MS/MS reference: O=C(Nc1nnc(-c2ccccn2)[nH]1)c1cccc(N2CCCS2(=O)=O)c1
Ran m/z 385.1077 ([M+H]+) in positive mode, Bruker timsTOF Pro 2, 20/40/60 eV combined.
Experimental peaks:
-----
77.0388 / 5
78.0341 / 4
104.0499 / 28
105.0704 / 7
117.0560 / 11
118.0644 / 3
120.0451 / 2
130.0659 / 3
131.0731 / 4
132.0450 / 18
132.0813 / 7
146.0608 / 3
147.0677 / 3
196.0434 / 11
224.0383 / 59
226.0361 / 3
275.1042 / 14
293.1149 / 13
367.0969 / 11
385.1081 / 100
-----
CCS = 194.7
